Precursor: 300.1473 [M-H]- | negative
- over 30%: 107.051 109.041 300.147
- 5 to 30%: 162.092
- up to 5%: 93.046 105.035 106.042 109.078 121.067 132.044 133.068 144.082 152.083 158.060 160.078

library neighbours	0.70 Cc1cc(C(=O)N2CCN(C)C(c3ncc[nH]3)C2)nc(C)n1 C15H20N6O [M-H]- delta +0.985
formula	C15H19N5O2
precursor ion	C15H18N5O2-
groups	amide; tertiary amine; benzene ring
smiles	Cc1ccc2c(c1)CN(Cc1cn(CC(N)=O)nn1)CCO2
instrument	Bruker timsTOF Pro 2
collision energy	stepped 20/40/60 eV
ccs	172.2
